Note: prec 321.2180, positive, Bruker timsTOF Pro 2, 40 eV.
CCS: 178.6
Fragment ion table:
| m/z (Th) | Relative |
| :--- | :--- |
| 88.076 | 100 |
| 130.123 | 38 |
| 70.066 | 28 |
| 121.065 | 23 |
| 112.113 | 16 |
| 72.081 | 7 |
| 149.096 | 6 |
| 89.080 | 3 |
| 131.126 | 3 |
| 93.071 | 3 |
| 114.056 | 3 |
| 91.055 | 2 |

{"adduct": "[M+H]+", "formula": "C18H28N2O3", "smiles": "CCOc1ccc(CCNC(=O)N2CCC(C)OC(C)C2)cc1"}
